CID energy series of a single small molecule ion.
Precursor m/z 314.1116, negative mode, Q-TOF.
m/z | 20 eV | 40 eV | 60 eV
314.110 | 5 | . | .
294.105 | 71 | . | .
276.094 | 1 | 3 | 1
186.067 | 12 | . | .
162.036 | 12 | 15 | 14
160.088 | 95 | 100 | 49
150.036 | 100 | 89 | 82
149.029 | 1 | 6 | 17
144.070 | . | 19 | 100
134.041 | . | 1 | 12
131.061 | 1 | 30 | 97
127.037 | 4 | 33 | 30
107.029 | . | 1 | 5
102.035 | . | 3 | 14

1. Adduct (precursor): [M-H]-
2. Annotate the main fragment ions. 294.105 C17H13FN3O-, 186.067 C10H8N3O-, 162.036 C9H5FNO-, 160.088 C9H10N3-, 150.036 C8H5FNO-, 149.029 C8H4FNO-, 134.041 C8H5FN-, 131.061 C8H7N2-
3. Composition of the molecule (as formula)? C17H15F2N3O
4. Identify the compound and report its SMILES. Cc1ccc2[nH]c(CNC(=O)Cc3c(F)cccc3F)nc2c1
5. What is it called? 2-(2,6-difluorophenyl)-N-[(5-methyl-1H-1,3-benzodiazol-2-yl)methyl]acetamide
